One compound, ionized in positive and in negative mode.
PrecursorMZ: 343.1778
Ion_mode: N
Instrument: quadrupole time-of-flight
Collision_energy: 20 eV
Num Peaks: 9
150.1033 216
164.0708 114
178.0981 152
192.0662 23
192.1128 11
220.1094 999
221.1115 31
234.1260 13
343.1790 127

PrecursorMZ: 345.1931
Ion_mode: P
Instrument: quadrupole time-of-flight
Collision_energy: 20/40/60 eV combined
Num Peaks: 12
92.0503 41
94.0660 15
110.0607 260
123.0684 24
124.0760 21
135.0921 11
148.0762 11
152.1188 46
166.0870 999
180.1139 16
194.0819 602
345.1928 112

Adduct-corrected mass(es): 344.1851 from 343.1778 as [M-H]-; 344.1858 from 345.1931 as [M+H]+.
Question: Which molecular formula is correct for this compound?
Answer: C18H24N4O3
Question: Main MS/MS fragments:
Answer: from the [M-H]- precursor, 220.1094 C11H14N3O2-, 178.0981 C9H12N3O-, 164.0708 C9H10NO2-, 150.1033 C8H12N3-
Question: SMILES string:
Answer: Cc1ccn(CC(C)(O)C(=O)N2CCC(c3ncc[nH]3)CC2)c(=O)c1
